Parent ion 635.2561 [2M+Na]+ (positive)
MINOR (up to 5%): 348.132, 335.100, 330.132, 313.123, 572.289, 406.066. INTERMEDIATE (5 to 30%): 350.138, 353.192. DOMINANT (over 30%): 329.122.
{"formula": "C14H18N4O4", "fragments": "329.122 C14H18N4NaO4+", "instrument": "Bruker timsTOF Pro 2", "collision_energy": "20 eV", "ccs": "249.8"}
